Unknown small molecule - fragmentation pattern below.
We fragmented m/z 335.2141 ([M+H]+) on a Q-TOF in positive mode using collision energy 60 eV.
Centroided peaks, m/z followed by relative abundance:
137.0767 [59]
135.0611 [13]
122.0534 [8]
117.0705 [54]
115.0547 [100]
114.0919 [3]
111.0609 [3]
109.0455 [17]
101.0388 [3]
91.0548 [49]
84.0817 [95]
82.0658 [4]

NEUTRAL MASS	334.2057
PRECURSOR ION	C19H28FN2O2+
FRAGMENTS	137.0767 C9H10F+, 115.0547 C9H7+, 84.0817 C5H10N+
DIAGNOSTIC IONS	109.0455 = fluorobenzyl; 84.0817 = tetrahydropyridinium (piperidine type)
FORMULA	C19H27FN2O2
RDBE	7
GROUPS	urea; benzene ring; piperidine; aryl fluoride
SMILES	Cc1cc(C(C)NC(=O)N2CCCC(OC3CCC3)C2)ccc1F
